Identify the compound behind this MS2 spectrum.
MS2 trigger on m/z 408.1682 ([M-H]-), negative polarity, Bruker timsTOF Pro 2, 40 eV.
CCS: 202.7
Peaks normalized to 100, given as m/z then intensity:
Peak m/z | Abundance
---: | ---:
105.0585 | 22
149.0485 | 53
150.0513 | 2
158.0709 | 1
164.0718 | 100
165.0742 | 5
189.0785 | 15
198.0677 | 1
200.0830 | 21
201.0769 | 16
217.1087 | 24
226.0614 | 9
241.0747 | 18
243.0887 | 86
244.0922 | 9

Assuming [M-H]-, what neutral mass results? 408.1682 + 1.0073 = 409.1755 Da.
Got 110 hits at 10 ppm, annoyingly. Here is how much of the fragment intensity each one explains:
C21H23N5O4 +1.2 ppm, 100%
C18H24FN5O5 -1.6 ppm, 100%
C21H31NO3S2 +2.3 ppm, 100%
Candidate C21H23N5O4 preferred (+1.2 ppm, RDBE 13); candidates such as C18H24FN5O5 achieve the same coverage only with more heteroatom kinds.
Subformula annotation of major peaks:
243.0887 C12H11N4O2-, loss of C9H11NO2
241.0747 C12H9N4O2-, loss of C9H13NO2
217.1087 C11H13N4O-, loss of C10H9NO3
201.0769 C10H9N4O-, loss of C11H13NO3
200.0830 C11H10N3O-, loss of C10H12N2O3
164.0718 C9H10NO2-, loss of C12H12N4O2
105.0585 C7H7N-, loss of C14H15N4O4
So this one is methyl 3-(3-{3-carbamoyl-5,7-dimethylpyrazolo[1,5-a]pyrimidin-6-yl}propanamido)-4-methylbenzoate, C21H23N5O4, with SMILES COC(=O)c1ccc(C)c(NC(=O)CCc2c(C)nc3c(C(N)=O)cnn3c2C)c1.
